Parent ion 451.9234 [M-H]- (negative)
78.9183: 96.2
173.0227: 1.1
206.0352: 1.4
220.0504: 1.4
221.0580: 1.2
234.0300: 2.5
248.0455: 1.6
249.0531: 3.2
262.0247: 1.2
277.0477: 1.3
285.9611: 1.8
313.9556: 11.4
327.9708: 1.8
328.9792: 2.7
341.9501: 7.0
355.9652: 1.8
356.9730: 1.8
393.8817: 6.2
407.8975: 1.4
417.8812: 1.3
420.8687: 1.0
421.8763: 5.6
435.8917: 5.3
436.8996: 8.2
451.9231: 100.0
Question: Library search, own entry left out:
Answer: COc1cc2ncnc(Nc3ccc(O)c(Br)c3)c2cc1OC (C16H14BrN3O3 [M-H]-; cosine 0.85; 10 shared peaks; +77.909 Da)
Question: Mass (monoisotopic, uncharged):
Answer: 452.9324
Question: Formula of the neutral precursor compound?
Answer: C16H13Br2N3O3
Question: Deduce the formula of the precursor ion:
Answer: C16H12Br2N3O3-
Question: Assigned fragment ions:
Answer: 436.8996 C15H9Br2N3O3-; 435.8917 C15H8Br2N3O3-; 421.8763 C14H6Br2N3O3-; 393.8817 C13H6Br2N3O2-; 78.9183 Br-
Question: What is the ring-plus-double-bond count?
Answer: 11
Question: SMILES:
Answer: COc1cc2ncnc(Nc3cc(Br)c(O)c(Br)c3)c2cc1OC
Question: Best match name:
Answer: WHI-P97
Question: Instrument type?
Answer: Orbitrap ID-X, MSn scans merged into one pseudo-MS2
Question: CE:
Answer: stepped or merged NCE 20/40/45/60
